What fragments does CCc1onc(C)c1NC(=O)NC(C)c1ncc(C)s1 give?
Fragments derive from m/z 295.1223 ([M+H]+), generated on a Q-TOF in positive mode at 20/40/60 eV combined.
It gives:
+++ [30-100%]: 126.0380 [C6H8NS+]
++ [5-30%]: 73.0109, 143.0644 [C6H11N2S+]
+ [0-5%]: 128.0337, 169.0437 [C7H9N2OS+], 153.0660 [C7H9N2O2+], 295.1228 [C13H19N4O2S+]
Ion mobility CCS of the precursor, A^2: 167.7
